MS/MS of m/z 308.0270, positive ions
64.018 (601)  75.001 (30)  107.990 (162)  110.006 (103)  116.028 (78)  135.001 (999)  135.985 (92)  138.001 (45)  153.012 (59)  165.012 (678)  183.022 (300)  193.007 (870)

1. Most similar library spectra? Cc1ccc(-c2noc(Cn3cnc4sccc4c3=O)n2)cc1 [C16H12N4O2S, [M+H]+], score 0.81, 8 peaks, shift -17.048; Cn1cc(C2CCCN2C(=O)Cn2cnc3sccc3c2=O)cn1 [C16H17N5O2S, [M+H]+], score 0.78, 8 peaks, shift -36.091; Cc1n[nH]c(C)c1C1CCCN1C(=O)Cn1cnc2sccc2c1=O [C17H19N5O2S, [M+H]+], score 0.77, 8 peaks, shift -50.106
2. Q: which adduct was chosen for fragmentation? [M+H]+
3. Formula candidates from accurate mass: C11H9N5O2S2 (-0.1 ppm), C11H15ClNO3PS (-0.5 ppm), C8H7F2N5O4S (+3.4 ppm); 36 CHNOPSFCl formulas within 5 ppm
4. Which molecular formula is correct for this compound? C11H9N5O2S2
5. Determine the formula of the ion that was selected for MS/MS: C11H10N5O2S2+
6. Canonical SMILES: Cc1nnc(NC(=O)Cn2cnc3sccc3c2=O)s1
7. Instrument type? Orbitrap ID-X, MSn scans merged into one pseudo-MS2
8. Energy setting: NCE 15/20/40/60 merged
